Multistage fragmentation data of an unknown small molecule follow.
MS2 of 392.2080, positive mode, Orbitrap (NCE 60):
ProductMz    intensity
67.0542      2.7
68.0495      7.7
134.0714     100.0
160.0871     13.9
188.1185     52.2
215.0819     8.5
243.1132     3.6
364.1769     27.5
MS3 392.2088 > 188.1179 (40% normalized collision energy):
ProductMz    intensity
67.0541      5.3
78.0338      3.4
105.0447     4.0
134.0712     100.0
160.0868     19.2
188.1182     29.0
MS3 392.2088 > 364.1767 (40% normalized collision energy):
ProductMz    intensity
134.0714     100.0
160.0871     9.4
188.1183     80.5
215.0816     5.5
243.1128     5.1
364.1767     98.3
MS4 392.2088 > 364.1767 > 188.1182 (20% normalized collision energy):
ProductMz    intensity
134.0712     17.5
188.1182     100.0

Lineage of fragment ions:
C22H26N5O2+ -(C11H12N2O2)-> C11H14N3+
C22H26N5O2+ -(C2H4)-> C20H22N5O2+ -(C9H8N2O2)-> C11H14N3+
{"adduct": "[M+H]+", "formula": "C22H25N5O2", "smiles": "O=C1CN(C2CCN(c3cc(C4CCC4)ncn3)CC2)C(=O)N1c1ccccc1"}
